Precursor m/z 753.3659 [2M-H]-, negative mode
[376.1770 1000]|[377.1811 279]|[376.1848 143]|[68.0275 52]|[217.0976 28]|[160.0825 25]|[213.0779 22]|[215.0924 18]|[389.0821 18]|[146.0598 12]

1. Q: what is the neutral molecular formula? C21H23N5O2
2. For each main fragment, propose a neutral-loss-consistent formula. 376.1770 C21H22N5O2-
3. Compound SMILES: Cc1cccc(NC(=O)CN(C)C(=O)c2ccc(Cn3cncn3)cc2)c1C
4. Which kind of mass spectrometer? Bruker timsTOF Pro 2
5. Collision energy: stepped 20/40/60 eV
6. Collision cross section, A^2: 265.8
